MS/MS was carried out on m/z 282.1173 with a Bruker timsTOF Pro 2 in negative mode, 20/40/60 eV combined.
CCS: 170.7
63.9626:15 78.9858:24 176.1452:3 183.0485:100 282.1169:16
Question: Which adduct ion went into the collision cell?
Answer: [M-H]-
Question: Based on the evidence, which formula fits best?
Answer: C14H21NO3S
Question: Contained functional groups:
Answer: amide, sulfone, benzene ring
Question: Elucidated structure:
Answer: Cc1ccc(S(=O)(=O)CC(=O)NCC(C)C)cc1C
Question: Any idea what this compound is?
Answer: 2-(3,4-dimethylbenzenesulfonyl)-N-(2-methylpropyl)acetamide
